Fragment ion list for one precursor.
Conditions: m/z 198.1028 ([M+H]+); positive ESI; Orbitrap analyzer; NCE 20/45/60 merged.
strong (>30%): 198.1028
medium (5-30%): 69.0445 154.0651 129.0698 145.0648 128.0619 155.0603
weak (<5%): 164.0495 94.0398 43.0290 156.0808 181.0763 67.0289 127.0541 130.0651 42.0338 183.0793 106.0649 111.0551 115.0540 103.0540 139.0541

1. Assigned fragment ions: 181.0763 C12H9N2+; 164.0495 C12H6N+; 94.0398 C4H4N3+
2. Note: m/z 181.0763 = C12H9N2+
3. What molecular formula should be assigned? C12H11N3
4. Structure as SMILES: c1cnc(N)nc1C=Cc1ccccc1
